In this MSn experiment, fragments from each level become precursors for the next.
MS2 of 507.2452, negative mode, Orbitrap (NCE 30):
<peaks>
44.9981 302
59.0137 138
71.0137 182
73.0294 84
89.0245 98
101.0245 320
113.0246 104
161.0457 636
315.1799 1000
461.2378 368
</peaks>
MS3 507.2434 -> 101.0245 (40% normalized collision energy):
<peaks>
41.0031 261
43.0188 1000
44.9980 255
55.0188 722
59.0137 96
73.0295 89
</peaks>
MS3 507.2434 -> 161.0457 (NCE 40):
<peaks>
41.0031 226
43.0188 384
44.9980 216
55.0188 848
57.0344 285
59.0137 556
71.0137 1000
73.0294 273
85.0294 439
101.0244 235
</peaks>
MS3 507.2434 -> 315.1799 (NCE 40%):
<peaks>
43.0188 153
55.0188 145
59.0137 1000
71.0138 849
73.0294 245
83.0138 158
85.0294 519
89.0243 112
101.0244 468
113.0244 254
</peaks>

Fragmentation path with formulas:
C23H39O12- -(C19H34O9)-> C4H5O3-
C23H39O12- -(C17H30O7)-> C6H9O5-
C23H39O12- -(C7H12O6)-> C16H27O6-
Q: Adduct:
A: [M+HCOO]-
Q: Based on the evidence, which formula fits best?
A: C22H38O10
Q: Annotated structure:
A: CC1=CCC(C(C)(C)OC2OC(COC3OC(C)C(O)C(O)C3O)C(O)C(O)C2O)CC1
